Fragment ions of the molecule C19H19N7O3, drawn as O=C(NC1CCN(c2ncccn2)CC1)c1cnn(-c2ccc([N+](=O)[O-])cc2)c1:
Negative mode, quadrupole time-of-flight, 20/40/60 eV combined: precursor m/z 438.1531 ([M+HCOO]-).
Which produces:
# m/z	Relative intensity	Ion
137.036	489
161.036	201
188.047	239	C9H6N3O2-
365.139	127	C18H17N6O3-
392.148	999	C19H18N7O3-
Ion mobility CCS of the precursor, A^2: 209.7
